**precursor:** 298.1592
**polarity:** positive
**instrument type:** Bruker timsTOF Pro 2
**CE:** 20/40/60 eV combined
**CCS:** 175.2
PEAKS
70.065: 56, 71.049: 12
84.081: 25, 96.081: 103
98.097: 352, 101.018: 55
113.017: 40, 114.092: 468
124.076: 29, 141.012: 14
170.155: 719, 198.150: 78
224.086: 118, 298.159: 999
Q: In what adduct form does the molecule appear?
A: [M+H]+
Q: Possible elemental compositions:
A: C14H23N3O2S (+2.8 ppm), C12H28NO3PS (-2.8 ppm), C16H24ClNO2 (+8.0 ppm), C11H27N3O2S2 (-8.6 ppm); 20 CHNOPSFCl formulas within 10 ppm
Q: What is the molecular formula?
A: C14H23N3O2S
Q: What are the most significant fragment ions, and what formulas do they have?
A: 224.086 C10H14N3OS+; 170.155 C10H20NO+; 114.092 C6H12NO+; 98.097 C6H12N+; 96.081 C6H10N+
Q: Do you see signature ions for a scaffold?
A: 84.081 = tetrahydropyridinium (piperidine type)
Q: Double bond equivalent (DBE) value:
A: 5
Q: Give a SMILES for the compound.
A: CC(C)COC1CCN(CC(=O)Nc2nccs2)CC1
